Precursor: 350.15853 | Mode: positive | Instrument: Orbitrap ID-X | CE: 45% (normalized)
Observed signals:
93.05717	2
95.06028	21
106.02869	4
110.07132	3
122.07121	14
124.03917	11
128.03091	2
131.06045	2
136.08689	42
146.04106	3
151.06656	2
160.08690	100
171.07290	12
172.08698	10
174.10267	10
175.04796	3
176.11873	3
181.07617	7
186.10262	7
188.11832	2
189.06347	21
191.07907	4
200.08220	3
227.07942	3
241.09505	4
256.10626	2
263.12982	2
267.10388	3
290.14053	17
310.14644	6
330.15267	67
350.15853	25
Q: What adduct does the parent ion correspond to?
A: [M+H]+
Q: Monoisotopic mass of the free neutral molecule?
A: 349.1514
Q: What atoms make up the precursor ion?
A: C17H19F3N5+
Q: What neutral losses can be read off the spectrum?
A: FH (hydrogen fluoride) to 330.15267
Q: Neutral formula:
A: C17H18F3N5
Q: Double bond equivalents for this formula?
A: 10
Q: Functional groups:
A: aniline nitrogen, pyridine, pyrrolidine, pyrimidine, trifluoromethyl
Q: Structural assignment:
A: FC(F)(F)c1ccc(N2CC3CN(c4nccc(C)n4)CC3C2)cn1
